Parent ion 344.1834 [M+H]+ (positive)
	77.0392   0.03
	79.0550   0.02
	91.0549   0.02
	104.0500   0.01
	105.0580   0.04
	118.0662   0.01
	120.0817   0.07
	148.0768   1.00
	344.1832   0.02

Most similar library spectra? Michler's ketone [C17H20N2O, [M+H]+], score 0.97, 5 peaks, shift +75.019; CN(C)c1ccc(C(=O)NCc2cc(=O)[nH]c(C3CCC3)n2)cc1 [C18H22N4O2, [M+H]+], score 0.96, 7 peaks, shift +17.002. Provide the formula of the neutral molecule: C16H21N7O2. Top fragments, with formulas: 148.0768 C9H10NO+; 120.0817 C8H10N+; 105.0580 C7H7N+. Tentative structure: CN(C)c1ccc(C(=O)N2CCN(C(=O)Cn3cnnn3)CC2)cc1. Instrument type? Bruker timsTOF Pro 2. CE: 20/40/60 eV combined. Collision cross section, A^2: 177.4.
